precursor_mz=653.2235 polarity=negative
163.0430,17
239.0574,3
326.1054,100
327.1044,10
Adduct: [2M-H]-
Formula: C15H21NO5S
Precursor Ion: C30H41N2O10S2-
Fragments: 163.0430 C6H11O3S-
Groups: carboxylic acid, sulfonamide, benzene ring
Smiles: O1CCCCC1CS(=O)(=O)NC(C(=O)O)c1cccc(C)c1
Instrument: Bruker timsTOF Pro 2
Collision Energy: 20 eV
Ccs: 237.4
